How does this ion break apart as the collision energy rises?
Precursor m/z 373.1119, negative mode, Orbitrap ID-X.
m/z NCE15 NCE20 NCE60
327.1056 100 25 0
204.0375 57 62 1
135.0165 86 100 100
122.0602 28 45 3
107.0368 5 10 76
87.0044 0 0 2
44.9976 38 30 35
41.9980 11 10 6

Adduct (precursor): [M+HCOO]-
List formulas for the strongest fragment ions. 41.9980 CNO-
Which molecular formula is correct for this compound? C14H15F3N4O2
Proposed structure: COc1cccc(NC(=O)NCCn2ccc(C(F)(F)F)n2)c1
